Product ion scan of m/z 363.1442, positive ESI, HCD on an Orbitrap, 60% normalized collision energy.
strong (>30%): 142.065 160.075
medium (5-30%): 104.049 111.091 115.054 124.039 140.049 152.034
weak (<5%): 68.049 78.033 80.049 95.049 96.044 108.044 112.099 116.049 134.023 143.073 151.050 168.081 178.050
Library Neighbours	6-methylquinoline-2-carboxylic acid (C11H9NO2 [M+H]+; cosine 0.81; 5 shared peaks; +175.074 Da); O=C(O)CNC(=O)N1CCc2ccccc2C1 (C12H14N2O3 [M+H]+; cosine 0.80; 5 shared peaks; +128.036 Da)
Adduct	[M+H]+
Formula	C20H18N4O3
Fragments	143.073 C10H9N+, 142.065 C10H8N+, 140.049 C10H6N+, 104.049 C7H6N+, 80.049 C5H6N+
Smiles	Cc1cc2ccccc2nc1C(=O)N1CC2CC1C2c1ocnc1C(N)=O
